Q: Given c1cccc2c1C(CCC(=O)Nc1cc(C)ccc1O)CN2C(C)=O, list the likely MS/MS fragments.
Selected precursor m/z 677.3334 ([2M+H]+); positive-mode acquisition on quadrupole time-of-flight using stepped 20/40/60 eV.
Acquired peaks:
106.067 74
130.065 83
172.075 49
174.091 212
216.101 53
339.172 999
Ion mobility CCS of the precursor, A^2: 238.2
